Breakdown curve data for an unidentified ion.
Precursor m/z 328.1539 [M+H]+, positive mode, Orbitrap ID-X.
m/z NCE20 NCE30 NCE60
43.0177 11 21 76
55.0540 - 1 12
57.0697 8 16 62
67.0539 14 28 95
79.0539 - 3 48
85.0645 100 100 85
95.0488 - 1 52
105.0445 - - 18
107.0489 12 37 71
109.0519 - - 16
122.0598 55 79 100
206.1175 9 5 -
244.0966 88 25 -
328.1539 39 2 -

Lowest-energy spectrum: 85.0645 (C5H9O+) on top. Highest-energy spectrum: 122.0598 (C7H8NO+) on top.
Formula	C19H21NO4
Smiles	O=C(COc1ccccc1)Nc1cccc(OCC2CCCO2)c1
Name	2-phenoxy-N-[3-(tetrahydro-2-furanylmethoxy)phenyl]acetamide
